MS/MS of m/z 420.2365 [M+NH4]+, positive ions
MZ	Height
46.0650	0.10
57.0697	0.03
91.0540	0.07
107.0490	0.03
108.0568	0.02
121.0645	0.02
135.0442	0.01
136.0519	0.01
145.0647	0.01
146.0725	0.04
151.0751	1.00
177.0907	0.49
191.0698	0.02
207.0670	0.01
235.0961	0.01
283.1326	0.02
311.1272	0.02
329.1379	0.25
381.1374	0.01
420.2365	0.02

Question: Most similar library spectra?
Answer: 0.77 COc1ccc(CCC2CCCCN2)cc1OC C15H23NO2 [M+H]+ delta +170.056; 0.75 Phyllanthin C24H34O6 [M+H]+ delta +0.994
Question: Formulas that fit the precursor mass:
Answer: C14H29F3N6O2S (+0.5 ppm), C22H25F3N4 (-1.1 ppm), C23H30O6 (-3.9 ppm); 45 CHNOPSFCl formulas within 5 ppm
Question: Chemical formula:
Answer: C23H30O6
Question: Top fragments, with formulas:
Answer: 329.1379 C19H21O5+, 177.0907 C11H13O2+, 151.0751 C9H11O2+, 146.0725 C10H10O+, 91.0540 C7H7+
Question: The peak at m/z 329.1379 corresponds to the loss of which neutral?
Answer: C4H13NO
Question: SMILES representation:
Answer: COc1ccc(CCC(O)c2cccc(OCC(=O)OC(C)(C)C)c2)cc1OC
Question: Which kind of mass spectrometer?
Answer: Orbitrap ID-X
Question: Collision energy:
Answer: stepped or merged NCE 15/20/60
